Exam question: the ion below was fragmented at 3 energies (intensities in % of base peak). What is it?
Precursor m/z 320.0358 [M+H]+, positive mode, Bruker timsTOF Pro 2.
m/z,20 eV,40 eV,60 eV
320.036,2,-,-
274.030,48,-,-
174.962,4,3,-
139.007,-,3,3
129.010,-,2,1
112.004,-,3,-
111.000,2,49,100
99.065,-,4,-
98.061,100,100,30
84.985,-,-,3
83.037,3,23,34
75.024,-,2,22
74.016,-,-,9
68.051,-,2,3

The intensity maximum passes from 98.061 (C5H8NO+) at low energy to 111.000 (C6H4Cl+) at high energy.
Fragment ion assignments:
274.030 C11H13ClNO3S+; 111.000 C6H4Cl+; 98.061 C5H8NO+; 83.037 C4H5NO+; 75.024 C6H3+
Formula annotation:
C12H14ClNO5S
Top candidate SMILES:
COC1(C(=O)O)CCN(S(=O)(=O)c2cccc(Cl)c2)C1
